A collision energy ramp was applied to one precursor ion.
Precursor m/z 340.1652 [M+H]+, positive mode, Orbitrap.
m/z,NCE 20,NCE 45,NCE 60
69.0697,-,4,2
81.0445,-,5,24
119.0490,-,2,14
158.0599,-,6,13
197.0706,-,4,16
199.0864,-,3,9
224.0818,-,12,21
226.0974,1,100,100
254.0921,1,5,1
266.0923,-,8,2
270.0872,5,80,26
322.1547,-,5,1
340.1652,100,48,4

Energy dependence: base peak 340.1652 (C19H22N3O3+) at low CE -> 226.0974 (C13H12N3O+) at high CE.
FRAGMENTS	270.0872 C14H12N3O3+, 226.0974 C13H12N3O+, 224.0818 C13H10N3O+, 119.0490 C8H7O+
FORMULA	C19H21N3O3
SMILES	n1c(C(=O)O)cc2nc(-c3ccc(OCCC(C)C)cc3)cc(C)n12
